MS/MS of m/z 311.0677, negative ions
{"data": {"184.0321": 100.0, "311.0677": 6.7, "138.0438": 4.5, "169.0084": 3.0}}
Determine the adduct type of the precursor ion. [M-H]-
Formulas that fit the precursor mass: C9H12N8O3S (-1.1 ppm), C14H14F2N2O2S (+1.8 ppm), C13H19ClF2O2S (-4.0 ppm), C10H14F2N2O7 (-6.2 ppm), C20H12N2S (+9.2 ppm); 71 CHNOPSFCl formulas within 10 ppm
Proposed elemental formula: C14H14F2N2O2S
Fragmentation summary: 184.0321 C7H8N2O2S-, 169.0084 C6H5N2O2S-, 138.0438 C6H6N2O2-
Can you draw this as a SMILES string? c1cc(CSCc2cc(=O)n(C)c(=O)n2C)cc(F)c1F
MS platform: Bruker timsTOF Pro 2
Collision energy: 20 eV
Collision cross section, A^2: 167.7
